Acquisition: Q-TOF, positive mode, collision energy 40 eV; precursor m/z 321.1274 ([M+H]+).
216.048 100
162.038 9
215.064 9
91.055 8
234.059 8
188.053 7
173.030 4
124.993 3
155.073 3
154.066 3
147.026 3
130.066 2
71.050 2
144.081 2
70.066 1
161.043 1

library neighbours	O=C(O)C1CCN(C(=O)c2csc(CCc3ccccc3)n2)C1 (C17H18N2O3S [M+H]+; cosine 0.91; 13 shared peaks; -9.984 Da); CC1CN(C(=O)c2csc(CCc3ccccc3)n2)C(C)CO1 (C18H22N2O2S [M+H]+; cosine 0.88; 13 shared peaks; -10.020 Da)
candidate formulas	C12H23ClF2O5 (-0.3 ppm), C16H20N2O3S (+2.1 ppm), C13H18F6O2 (-3.0 ppm), C17H13FN6 (+4.8 ppm), C10H21N6O2PS (+5.3 ppm); 55 CHNOPSFCl formulas within 10 ppm
formula	C16H20N2O3S
precursor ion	C16H21N2O3S+
fragments	216.048 C12H10NOS+, 215.064 C12H11N2S+, 188.053 C11H10NS+, 124.993 C5H3NOS+, 91.055 C7H7+
diagnostic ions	91.055 = benzyl/tropylium
groups	amide; alcohol; benzene ring; thiazole
name	N-[(2R)-1,4-dihydroxybutan-2-yl]-2-(2-phenylethyl)-1,3-thiazole-4-carboxamide
smiles	O=C(NC(CO)CCO)c1csc(CCc2ccccc2)n1
